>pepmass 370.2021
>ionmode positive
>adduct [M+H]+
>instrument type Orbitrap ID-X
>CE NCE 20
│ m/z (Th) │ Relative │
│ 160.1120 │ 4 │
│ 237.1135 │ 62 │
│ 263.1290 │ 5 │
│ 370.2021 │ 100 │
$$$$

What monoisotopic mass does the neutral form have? 369.1953
Possible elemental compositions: C23H23N5 (-1.4 ppm), C22H27NO4 (+2.2 ppm), C20H24FN5O (-4.5 ppm); 21 CHNOPSFCl formulas within 5 ppm
Which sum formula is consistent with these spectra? C23H23N5
PRECURSOR_FORMULA: C23H24N5+
Major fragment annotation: 263.1290 C16H15N4+; 237.1135 C14H13N4+; 160.1120 C11H14N+
Compound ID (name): 1-(2-METHYLPHENYL)-4-{2-PHENYLPYRAZOLO[1,5-A]PYRAZIN-4-YL}PIPERAZINE
Propose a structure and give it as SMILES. Cc1ccccc1N1CCN(c2nccn3nc(-c4ccccc4)cc23)CC1
